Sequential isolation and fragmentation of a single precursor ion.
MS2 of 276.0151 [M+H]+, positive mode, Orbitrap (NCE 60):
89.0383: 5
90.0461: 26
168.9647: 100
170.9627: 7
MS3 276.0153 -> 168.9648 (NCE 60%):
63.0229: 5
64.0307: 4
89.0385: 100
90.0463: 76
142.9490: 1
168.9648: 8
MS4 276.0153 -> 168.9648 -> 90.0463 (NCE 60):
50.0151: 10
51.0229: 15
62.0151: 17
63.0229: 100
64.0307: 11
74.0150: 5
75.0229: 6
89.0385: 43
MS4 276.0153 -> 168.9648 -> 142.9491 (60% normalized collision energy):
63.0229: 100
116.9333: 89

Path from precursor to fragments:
C11H16BrClN+ -(C4H10ClN)-> C7H6Br+ -(Br)-> C7H6+
C11H16BrClN+ -(C4H10ClN)-> C7H6Br+ -(C2H2)-> C5H4Br+
Q: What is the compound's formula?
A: C11H15BrClN
Q: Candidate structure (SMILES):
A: CCN(CCCl)Cc1ccccc1Br
Q: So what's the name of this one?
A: DSP 4
